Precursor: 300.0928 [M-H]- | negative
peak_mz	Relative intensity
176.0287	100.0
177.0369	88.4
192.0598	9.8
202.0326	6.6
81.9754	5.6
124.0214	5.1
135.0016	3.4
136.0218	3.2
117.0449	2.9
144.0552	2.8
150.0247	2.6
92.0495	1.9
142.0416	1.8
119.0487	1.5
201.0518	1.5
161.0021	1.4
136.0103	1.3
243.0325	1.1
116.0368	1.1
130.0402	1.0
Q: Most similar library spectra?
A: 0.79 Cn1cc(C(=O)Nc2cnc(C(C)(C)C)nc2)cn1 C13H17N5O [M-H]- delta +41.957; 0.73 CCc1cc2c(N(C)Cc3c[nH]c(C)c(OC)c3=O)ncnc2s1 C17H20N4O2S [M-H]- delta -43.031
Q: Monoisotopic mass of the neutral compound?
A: 301.0997
Q: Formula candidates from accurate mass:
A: C14H15N5OS (+1.1 ppm), C13H17ClFN3O2 (+2.5 ppm), C9H10F3N9 (-3.5 ppm), C8H18Cl2FN7 (+5.3 ppm), C10H21ClFN3O2S (-8.7 ppm); 35 CHNOPSFCl formulas within 10 ppm
Q: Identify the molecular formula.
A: C14H15N5OS
Q: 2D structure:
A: CCc1cc2c(NCc3ccc(=O)[nH]n3)nc(C)nc2s1
Q: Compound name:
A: 6-[({6-ethyl-2-methylthieno[2,3-d]pyrimidin-4-yl}amino)methyl]-2,3-dihydropyridazin-3-one
Q: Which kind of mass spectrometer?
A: Bruker timsTOF Pro 2
Q: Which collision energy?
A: 60 eV
Q: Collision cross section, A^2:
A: 174.6
